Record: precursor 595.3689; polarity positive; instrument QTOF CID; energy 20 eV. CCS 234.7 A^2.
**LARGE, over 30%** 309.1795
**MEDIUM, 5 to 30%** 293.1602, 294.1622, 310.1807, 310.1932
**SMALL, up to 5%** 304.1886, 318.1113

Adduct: [2M+Na]+
Neutral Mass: 286.1893
Formula: C14H26N2O4
Fragments: 309.1795 C14H26N2NaO4+
